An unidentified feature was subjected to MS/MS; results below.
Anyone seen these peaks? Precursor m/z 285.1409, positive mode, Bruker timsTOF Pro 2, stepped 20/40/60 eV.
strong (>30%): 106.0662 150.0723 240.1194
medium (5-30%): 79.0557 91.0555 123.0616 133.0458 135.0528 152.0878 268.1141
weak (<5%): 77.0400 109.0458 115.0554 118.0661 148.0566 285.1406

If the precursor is [M+H]+, then M = 285.1409 - 1.0073 = 284.1336 Da.
My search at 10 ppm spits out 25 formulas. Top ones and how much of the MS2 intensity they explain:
C14H18F2N2O2 0.0 ppm, 95%
C17H17FN2O +4.0 ppm, 95%
C7H15F3N8O +5.4 ppm, 83%
Coverage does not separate C17H17FN2O from C14H18F2N2O2; the formula is C17H17FN2O (+4.0 ppm, RDBE 10).
Fragments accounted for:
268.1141 C17H15FNO+, loss of ammonia (H3N)
240.1194 C16H15FN+, loss of formamide (or NH3 + CO) (CH3NO)
152.0878 C9H11FN+, loss of C8H7NO
150.0723 C9H9FN+, loss of C8H9NO
148.0566 C9H7FN+, loss of C8H11NO
133.0458 C9H6F+, loss of C8H12N2O
123.0616 C8H8F+, loss of C9H10N2O
With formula C17H17FN2O, the structure that explains the spectrum is NC(C(=O)N1CCc2c(F)cccc2C1)c1ccccc1.
